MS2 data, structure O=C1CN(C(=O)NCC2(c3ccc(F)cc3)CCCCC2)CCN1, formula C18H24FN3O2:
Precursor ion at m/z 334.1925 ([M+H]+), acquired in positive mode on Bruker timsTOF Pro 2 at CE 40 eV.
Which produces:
73.0760 13
83.0291 3
87.0550 3
99.0556 42
101.0711 5
109.0452 100
123.0606 5
127.0506 7
135.0605 3
144.0761 3
CCS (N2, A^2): 180.4
